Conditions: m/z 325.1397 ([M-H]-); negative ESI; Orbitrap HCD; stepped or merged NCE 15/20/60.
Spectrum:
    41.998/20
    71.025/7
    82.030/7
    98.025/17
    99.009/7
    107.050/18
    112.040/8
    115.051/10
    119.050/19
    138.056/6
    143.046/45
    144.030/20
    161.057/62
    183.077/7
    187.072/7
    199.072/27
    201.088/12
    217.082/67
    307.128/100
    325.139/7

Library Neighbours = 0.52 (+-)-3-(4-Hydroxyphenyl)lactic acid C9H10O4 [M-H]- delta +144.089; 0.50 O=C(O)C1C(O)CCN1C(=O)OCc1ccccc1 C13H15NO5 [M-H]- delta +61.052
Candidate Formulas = C18H27ClOS (-0.4 ppm), C14H17F3N6 (+0.9 ppm), C15H22N2O6 (-2.5 ppm); 20 CHNOPSFCl formulas within 5 ppm
Formula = C15H22N2O6
Fragments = 307.128 C15H19N2O5-, 217.082 C8H13N2O5-, 199.072 C8H11N2O4-, 161.057 C5H9N2O4-, 143.046 C5H7N2O3-
